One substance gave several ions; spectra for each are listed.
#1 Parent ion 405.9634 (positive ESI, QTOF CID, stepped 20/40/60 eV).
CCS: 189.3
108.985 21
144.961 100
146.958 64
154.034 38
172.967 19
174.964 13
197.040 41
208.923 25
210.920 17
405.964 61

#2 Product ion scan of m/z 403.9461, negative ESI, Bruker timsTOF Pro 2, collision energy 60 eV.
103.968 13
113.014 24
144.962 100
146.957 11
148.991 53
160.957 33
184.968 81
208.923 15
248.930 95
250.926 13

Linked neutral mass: 404.9561 from 405.9634 as [M+H]+, 404.9534 from 403.9461 as [M-H]-
Formula	C14H7Cl2F2N3O3S
Fragments	from the [M-H]- precursor, 208.923 C6H3Cl2O2S-, 144.962 C6H3Cl2-
Smiles	O=S(=O)(Nc1nnc(-c2ccc(F)c(F)c2)o1)c1cc(Cl)cc(Cl)c1
